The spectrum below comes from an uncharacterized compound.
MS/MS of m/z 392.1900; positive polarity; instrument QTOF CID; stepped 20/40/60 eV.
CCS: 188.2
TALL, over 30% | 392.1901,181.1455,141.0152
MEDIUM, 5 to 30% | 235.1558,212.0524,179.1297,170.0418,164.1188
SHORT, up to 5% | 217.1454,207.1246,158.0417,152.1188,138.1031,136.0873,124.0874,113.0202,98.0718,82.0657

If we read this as [M+H]+, the neutral should be 392.1900 - 1.0073 = 391.1827 Da.
Taking C19H23F2N5O2 from the 79 candidates at 10 ppm (+1.9 ppm error, RDBE 10).
Fragment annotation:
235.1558 C12H19N4O+, loss of C7H5F2NO
212.0524 C10H8F2NO2+, loss of C9H16N4
170.0418 C8H6F2NO+, loss of C11H18N4O
164.1188 C9H14N3+, loss of C10H10F2N2O2
141.0152 C7H3F2O+, loss of C12H21N5O
113.0202 C6H3F2+, loss of C13H21N5O2
These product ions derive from CCc1nc(C2CCN(C(=O)CCNC(=O)c3ccc(F)cc3F)CC2)n[nH]1, molecular formula C19H23F2N5O2.
